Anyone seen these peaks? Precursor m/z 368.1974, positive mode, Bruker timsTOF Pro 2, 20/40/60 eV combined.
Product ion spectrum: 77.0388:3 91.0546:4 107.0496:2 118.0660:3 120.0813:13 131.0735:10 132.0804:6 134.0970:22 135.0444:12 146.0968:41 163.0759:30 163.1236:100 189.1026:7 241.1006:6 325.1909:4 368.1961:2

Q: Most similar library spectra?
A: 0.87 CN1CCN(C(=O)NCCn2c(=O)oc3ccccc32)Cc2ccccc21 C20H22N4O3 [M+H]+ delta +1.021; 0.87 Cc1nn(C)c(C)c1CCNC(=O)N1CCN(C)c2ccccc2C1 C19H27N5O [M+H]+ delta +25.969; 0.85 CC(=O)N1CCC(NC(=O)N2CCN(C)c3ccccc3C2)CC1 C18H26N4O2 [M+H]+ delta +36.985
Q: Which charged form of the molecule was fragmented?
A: [M+H]+
Q: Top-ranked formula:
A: C21H25N3O3
Q: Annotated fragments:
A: 163.1236 C10H15N2+, 163.0759 C10H11O2+, 146.0968 C10H12N+, 134.0970 C9H12N+, 120.0813 C8H10N+
Q: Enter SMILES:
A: CN1CCN(C(=O)NCc2cccc3c2OCCCO3)Cc2ccccc21
